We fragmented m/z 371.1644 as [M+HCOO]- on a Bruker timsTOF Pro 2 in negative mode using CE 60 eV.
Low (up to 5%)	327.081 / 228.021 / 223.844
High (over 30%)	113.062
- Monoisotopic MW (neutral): 326.1664
- Which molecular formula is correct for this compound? C16H26N2O3S
- Annotated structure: Cc1ccc(CC(C)NC(=O)NCC2(CO)CCOCC2)s1
